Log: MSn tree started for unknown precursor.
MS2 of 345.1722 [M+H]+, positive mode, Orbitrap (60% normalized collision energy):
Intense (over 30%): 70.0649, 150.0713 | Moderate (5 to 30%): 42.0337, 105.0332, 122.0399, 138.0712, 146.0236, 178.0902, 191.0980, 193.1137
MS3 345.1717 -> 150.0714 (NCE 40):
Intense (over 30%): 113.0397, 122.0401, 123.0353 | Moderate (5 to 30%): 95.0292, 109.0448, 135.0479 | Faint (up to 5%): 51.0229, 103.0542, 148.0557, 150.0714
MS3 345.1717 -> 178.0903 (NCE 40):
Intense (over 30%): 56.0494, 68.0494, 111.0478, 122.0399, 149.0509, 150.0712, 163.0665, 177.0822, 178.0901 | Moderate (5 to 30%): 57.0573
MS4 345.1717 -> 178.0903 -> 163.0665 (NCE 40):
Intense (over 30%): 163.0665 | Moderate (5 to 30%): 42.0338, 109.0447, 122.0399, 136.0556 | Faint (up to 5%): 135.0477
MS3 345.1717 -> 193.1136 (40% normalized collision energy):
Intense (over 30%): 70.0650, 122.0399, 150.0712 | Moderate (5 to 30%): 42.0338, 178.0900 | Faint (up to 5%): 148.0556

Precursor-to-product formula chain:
C18H22FN4O2+ -(C9H13N3O2)-> C9H9FN+
C18H22FN4O2+ -(C8H11N2O2)-> C10H11FN2+ -(CH3)-> C9H8FN2+
C18H22FN4O2+ -(C7H8N2O2)-> C11H14FN2+
{"formula": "C18H21FN4O2", "smiles": "c1ccoc1C(C)=NNC(=O)CN1CCN(c2ccc(F)cc2)CC1"}
